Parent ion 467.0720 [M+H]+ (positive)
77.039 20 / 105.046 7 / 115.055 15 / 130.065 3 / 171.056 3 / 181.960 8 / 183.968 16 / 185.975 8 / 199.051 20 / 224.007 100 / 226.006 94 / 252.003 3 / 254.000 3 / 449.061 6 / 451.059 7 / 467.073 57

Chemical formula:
C22H19BrN4O3
Assign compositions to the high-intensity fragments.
449.061 C22H18BrN4O2+; 252.003 C11H11BrNO+; 224.007 C10H11BrN+; 199.051 C11H7N2O2+; 181.960 C7H5BrN+; 115.055 C9H7+; 77.039 C6H5+
Telltale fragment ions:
77.039 = phenyl
Structure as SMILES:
O=C(NC1CCCN(c2ccc(Br)cc2)C1=O)c1ccc(=O)n(-c2ccccc2)n1
Instrument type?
Bruker timsTOF Pro 2
Which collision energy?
20/40/60 eV combined
Collision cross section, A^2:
210.7
